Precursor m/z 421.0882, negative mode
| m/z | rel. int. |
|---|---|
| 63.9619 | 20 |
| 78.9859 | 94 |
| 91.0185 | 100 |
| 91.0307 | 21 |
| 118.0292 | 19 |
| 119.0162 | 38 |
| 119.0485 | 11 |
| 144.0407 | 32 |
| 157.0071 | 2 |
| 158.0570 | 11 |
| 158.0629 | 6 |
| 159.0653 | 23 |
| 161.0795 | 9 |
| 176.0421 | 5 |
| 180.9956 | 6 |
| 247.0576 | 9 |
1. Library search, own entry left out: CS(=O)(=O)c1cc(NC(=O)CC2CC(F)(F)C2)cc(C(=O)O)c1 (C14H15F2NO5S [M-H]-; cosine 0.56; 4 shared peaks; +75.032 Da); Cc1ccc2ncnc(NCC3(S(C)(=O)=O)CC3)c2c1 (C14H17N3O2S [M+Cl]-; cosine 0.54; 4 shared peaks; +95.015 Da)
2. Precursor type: [M+HCOO]-
3. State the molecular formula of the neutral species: C15H18F2N2O5S
4. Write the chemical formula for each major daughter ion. 119.0485 C8H7O-, 119.0162 C4H7O2S-, 118.0292 C7H4NO-, 91.0185 C6H3O-, 78.9859 CH3O2S-, 63.9619 O2S-
5. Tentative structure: CNC(=O)CC1CS(=O)(=O)CCN1Cc1cccc2c1OC(F)(F)O2
6. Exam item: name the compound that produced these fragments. 2-{4-[(2,2-difluoro-1,3-dioxaindan-4-yl)methyl]-1,1-dioxo-1lambda6-thiomorpholin-3-yl}-N-methylacetamide
7. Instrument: Bruker timsTOF Pro 2
8. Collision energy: 60 eV
9. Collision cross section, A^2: 189.4
